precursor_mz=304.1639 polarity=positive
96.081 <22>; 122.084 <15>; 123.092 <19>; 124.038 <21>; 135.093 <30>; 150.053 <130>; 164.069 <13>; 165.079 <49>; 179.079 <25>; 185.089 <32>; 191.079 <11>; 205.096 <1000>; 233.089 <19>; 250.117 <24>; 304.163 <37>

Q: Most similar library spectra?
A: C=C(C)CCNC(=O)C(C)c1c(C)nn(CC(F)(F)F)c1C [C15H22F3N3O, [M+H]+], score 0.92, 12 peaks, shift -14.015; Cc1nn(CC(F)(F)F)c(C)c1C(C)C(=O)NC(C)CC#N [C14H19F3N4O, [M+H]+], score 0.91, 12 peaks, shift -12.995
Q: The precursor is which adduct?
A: [M+H]+
Q: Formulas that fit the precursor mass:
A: C16H24ClF2N (+0.3 ppm), C14H20F3N3O (+2.6 ppm), C12H25F3NO2P (-2.9 ppm); 22 CHNOPSFCl formulas within 10 ppm
Q: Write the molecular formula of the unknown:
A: C14H20F3N3O
Q: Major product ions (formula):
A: 205.096 C9H12F3N2+, 185.089 C9H11F2N2+
Q: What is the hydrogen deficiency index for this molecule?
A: 5
Q: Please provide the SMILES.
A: n1c(C)c(C(C)C(=O)NC(C)C=C)c(C)n1CC(F)(F)F
Q: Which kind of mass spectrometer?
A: Bruker timsTOF Pro 2
Q: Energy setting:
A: 40 eV
Q: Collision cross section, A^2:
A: 170.2
